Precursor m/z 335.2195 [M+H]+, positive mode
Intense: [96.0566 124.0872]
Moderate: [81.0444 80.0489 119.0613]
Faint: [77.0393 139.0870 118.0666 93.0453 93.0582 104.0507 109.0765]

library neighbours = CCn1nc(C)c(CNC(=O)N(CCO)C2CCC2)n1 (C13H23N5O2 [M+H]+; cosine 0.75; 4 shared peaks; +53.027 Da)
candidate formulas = C16H26N6O2 (+1.5 ppm), C21H28F2O (+4.2 ppm), C17H35O2PS (+8.0 ppm); 22 CHNOPSFCl formulas within 10 ppm
formula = C16H26N6O2
smiles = CCn1nc(C)c(CNC2CCOC2c2cnn(CCOC)c2)n1
instrument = Bruker timsTOF Pro 2
collision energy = 60 eV
ccs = 180.9
